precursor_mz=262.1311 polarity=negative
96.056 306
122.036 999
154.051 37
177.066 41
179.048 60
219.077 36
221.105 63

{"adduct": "[M-H]-", "candidate_formulas": "C12H17N5O2 (+0.6 ppm), C9H18FN5O3 (-3.8 ppm), C7H18ClN9 (+3.8 ppm), C10H22N3O3P (-5.7 ppm), C11H22ClN3O2 (-6.4 ppm); 9 CHNOPSFCl formulas within 10 ppm", "formula": "C12H17N5O2", "fragments": "219.077 C9H9N5O2-, 122.036 C5H4N3O-, 96.056 C4H6N3-", "smiles": "N(C(=O)Nc1cc(C)n[nH]1)c1c(C)noc1C(C)C", "instrument": "Bruker timsTOF Pro 2", "collision_energy": "20 eV", "ccs": "187.0"}
